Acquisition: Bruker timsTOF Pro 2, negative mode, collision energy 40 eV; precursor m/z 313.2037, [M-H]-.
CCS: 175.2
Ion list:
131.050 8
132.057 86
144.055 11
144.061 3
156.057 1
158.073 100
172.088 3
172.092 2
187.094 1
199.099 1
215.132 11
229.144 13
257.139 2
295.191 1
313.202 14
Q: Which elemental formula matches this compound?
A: C18H26N4O
Q: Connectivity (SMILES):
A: C=CCCC(O)CN1CCCN(c2nc3ccccc3[nH]2)CC1
